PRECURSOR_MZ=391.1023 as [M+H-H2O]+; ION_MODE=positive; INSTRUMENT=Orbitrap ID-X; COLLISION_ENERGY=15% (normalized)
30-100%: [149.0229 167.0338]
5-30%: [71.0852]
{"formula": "C20H19ClF2N2O3"}
